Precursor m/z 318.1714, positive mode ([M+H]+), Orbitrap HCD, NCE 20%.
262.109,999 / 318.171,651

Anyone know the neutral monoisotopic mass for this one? 317.1640. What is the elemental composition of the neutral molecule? C19H19N5. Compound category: Naphthalenes. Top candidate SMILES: CC(C)(C)n1nc(-c2cccc3ccccc23)c2c(N)ncnc21.
